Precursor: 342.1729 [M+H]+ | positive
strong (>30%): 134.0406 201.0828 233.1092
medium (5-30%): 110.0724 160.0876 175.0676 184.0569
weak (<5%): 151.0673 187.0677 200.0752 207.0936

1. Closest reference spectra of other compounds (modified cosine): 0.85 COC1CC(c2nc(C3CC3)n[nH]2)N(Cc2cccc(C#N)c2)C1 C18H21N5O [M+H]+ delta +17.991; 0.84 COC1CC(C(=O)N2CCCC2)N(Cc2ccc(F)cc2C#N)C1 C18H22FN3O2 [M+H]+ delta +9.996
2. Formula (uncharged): C18H20FN5O
3. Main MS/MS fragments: 233.1092 C13H14FN2O+; 201.0828 C12H10FN2+; 184.0569 C12H7FN+; 175.0676 C10H8FN2+; 134.0406 C8H5FN+
4. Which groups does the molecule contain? methoxy, tertiary amine, nitrile, benzene ring, pyrrolidine, aryl fluoride
5. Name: 2-{[(2S,4R)-2-(3-cyclopropyl-1H-1,2,4-triazol-5-yl)-4-methoxypyrrolidin-1-yl]methyl}-5-fluorobenzonitrile
6. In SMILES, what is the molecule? COC1CC(c2nc(C3CC3)n[nH]2)N(Cc2ccc(F)cc2C#N)C1
7. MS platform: Bruker timsTOF Pro 2
8. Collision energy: 40 eV
9. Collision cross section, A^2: 177.4
